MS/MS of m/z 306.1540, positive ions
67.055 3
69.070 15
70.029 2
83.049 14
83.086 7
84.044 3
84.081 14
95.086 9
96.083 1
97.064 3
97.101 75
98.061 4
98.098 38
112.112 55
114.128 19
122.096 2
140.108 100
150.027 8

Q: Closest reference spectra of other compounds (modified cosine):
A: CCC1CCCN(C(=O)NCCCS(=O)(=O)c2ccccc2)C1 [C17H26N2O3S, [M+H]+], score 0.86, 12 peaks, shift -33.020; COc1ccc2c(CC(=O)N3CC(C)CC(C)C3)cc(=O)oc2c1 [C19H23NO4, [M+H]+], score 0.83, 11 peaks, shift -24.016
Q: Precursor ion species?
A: [M+H]+
Q: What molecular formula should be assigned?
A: C12H18F3N5O
Q: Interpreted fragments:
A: 140.108 C8H14NO+; 114.128 C7H16N+; 112.112 C7H14N+; 97.101 C7H13+; 95.086 C7H11+; 84.081 C5H10N+; 83.049 C5H7O+; 69.070 C5H9+
Q: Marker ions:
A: 84.081 = tetrahydropyridinium (piperidine type)
Q: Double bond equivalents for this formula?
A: 5
Q: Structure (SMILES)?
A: CC1CC(C)CN(C(=O)NCc2nc(C(F)(F)F)n[nH]2)C1
Q: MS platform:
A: Bruker timsTOF Pro 2
Q: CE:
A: 40 eV
Q: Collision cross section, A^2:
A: 167.9
